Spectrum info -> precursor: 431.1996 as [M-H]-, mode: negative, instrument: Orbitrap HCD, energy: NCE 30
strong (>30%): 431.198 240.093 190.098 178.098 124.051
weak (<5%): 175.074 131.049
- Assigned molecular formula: C24H25FN6O
- Which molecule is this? Mizolastine
- Deduced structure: CN(c1nccc(=O)[nH]1)C1CCN(c2nc3ccccc3n2Cc2ccc(F)cc2)CC1
